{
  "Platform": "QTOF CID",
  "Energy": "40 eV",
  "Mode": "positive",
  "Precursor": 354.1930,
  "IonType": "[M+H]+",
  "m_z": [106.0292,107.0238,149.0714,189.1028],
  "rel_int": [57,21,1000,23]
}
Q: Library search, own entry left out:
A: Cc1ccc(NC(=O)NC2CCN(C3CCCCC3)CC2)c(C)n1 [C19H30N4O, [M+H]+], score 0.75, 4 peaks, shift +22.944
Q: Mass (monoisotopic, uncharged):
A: 353.1852
Q: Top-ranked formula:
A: C19H23N5O2
Q: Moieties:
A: amide; pyridine; piperidine; imidazole
Q: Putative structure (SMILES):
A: C1CN(C(=O)c2ccncc2)CCC1NC(=O)c1cn2c(n1)CCCC2
